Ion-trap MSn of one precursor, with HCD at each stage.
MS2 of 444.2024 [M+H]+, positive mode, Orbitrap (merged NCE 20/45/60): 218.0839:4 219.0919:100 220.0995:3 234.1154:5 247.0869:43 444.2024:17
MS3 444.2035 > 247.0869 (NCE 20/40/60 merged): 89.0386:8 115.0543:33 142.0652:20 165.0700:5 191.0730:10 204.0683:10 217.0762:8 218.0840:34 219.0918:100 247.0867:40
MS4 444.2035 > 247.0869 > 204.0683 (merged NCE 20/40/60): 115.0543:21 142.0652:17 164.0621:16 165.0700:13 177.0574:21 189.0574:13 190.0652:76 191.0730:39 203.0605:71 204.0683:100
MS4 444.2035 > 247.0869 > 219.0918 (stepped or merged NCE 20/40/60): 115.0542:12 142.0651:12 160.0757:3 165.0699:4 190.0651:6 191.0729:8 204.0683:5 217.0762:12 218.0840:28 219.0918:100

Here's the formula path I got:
C25H26N5O3+ -(C9H15N3O2)-> C16H11N2O+ -(C2H3O)-> C14H8N2+
C25H26N5O3+ -(C9H15N3O2)-> C16H11N2O+ -(CO)-> C15H11N2+
Predicted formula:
C25H25N5O3
Give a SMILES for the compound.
Cc1ccc2nc(-c3cccnc3)cc(C(=O)N3CCCC3CC3(C)NC(=O)NC3=O)c2c1
